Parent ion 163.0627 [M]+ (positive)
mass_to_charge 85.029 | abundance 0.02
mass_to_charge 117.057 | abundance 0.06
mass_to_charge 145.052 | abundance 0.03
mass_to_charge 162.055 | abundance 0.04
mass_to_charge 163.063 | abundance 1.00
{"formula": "C9H9NO2", "smiles": "O=C(O)c1cccc2c1NCC2", "instrument": "Orbitrap ID-X", "collision_energy": "NCE 20%"}
